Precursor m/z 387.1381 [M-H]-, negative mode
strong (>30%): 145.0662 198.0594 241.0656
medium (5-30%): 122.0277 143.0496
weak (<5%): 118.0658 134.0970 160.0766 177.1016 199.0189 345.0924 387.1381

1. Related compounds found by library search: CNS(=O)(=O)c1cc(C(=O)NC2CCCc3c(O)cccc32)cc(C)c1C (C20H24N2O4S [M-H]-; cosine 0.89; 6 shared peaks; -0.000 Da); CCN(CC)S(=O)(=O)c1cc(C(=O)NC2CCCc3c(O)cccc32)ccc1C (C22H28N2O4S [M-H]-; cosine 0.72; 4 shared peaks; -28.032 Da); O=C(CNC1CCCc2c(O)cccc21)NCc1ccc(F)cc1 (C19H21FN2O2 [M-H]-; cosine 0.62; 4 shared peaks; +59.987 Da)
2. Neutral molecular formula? C20H24N2O4S
3. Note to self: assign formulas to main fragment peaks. 198.0594 C9H12NO2S-; 145.0662 C10H9O-; 122.0277 C3H8NO2S-
4. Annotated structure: CC(C)NS(=O)(=O)c1cccc(C(=O)NC2CCCc3c(O)cccc32)c1
5. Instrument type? Bruker timsTOF Pro 2
6. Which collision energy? 40 eV
7. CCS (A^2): 182.1
